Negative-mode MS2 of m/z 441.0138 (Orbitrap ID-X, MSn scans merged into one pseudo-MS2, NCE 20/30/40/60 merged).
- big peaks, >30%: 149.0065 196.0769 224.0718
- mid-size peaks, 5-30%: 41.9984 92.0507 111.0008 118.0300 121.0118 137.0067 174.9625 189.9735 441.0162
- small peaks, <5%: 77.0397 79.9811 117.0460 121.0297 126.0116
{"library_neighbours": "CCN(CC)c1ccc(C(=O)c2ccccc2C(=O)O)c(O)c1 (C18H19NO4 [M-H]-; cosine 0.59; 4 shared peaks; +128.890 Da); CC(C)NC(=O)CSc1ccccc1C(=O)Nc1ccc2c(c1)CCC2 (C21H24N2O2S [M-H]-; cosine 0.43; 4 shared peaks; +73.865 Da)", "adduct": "[M-H]-", "neutral_mass": "442.0213", "formula": "C21H15ClN2O3S2", "fragments": "149.0065 C8H5OS-, 121.0118 C7H5S-, 118.0300 C7H4NO-", "smiles": "O=C1C(c2ccccc2)SC(=NS(=O)(=O)c2ccc(Cl)cc2)N1c1ccccc1"}
